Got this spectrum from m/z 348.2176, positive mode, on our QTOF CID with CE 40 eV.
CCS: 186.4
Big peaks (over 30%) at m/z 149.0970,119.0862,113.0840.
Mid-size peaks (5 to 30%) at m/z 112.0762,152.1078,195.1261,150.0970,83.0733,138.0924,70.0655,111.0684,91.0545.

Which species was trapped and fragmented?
[M+H]+
Neutral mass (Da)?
347.2097
PRECURSOR_FORMULA:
C20H30NO4+
Propose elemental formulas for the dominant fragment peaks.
149.0970 C10H13O+; 119.0862 C9H11+; 113.0840 C6H11NO+
What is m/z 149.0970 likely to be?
C10H13O+
Proposed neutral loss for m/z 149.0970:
C10H17NO3
Class-specific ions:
70.0655 = pyrrolinium (proline/pyrrolidine immonium)
Elemental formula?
C20H29NO4
rdbe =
7
What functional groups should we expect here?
amide, alcohol, benzene ring, pyrrolidine
Which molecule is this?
1-[2-(4-hydroxyoxan-3-yl)pyrrolidin-1-yl]-2-(2,4,6-trimethylphenoxy)ethan-1-one
Connectivity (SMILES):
C1OCCC(O)C1C1CCCN1C(=O)COc1c(C)cc(C)cc1C
